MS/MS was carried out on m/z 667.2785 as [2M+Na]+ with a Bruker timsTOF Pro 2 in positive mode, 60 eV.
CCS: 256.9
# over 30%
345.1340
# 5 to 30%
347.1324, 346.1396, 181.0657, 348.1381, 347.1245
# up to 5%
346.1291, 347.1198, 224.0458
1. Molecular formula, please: C17H23ClN2O2
2. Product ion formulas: 345.1340 C17H23ClN2NaO2+; 181.0657 C13H9O+
3. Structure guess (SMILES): O=C(CCC)Nc1ccc(Cl)c(C(=O)NC2CCCCC2)c1
